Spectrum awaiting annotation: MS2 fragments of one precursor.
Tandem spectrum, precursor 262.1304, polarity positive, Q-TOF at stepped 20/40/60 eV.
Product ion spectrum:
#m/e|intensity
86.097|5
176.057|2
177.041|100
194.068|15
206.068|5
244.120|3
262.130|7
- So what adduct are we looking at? [M+H]+
- What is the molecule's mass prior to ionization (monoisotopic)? 261.1226
- What's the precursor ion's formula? C12H16N5O2+
- Major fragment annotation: 206.068 C8H8N5O2+; 194.068 C7H8N5O2+; 177.041 C7H5N4O2+; 86.097 C5H12N+
- What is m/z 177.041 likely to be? C7H5N4O2+
- What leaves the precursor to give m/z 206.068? C4H8
- Which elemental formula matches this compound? C12H15N5O2
- Calculate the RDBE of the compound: 8
- Groups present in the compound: amide; pyrazole; pyrimidine
- Best-matching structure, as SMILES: Cn1cnc2c(C(=O)NC3CC3(C)C)n[nH]c2c1=O
